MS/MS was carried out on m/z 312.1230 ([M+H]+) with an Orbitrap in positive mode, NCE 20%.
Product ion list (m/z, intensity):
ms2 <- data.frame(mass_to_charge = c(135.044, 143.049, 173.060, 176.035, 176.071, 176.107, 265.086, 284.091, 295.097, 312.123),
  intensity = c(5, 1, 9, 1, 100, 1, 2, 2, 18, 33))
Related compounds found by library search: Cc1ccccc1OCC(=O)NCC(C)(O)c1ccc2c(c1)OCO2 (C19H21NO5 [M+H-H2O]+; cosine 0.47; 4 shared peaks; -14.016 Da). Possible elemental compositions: C18H17NO4 (-0.1 ppm), C10H19ClFN5O3 (-1.0 ppm), C13H26ClNOS2 (+4.1 ppm); 23 CHNOPSFCl formulas within 5 ppm. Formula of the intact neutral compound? C18H17NO4. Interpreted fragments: 295.097 C18H15O4+, 176.071 C10H10NO2+, 173.060 C11H9O2+, 135.044 C8H7O2+. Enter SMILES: c1cc2c(cc1CC1NCCc3cc4c(cc31)OCO4)OCO2.
